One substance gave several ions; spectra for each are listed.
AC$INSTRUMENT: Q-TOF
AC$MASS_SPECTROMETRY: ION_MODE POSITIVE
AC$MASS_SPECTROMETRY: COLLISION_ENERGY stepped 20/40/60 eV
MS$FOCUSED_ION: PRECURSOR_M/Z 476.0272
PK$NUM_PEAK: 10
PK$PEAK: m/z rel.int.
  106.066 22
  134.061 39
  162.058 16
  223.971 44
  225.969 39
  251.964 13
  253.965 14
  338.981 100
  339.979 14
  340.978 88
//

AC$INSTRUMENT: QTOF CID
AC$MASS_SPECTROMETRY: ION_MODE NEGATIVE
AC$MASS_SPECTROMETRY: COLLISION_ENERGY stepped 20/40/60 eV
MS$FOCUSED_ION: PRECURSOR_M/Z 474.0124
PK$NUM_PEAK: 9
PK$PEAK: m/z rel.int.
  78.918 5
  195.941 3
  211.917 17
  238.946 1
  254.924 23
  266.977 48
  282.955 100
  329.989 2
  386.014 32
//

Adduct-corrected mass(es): 475.0199 from 476.0272 as [M+H]+; 475.0197 from 474.0124 as [M-H]-.
1. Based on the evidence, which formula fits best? C20H18BrN3O4S
2. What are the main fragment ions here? from the [M+H]+ precursor, 338.981 C13H12BrN2O2S+; 134.061 C8H8NO+; 106.066 C7H8N+
3. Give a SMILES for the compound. CCn1c(SC(C)C(=O)Nc2ccc3c(c2)OCO3)nc2ccc(Br)cc2c1=O
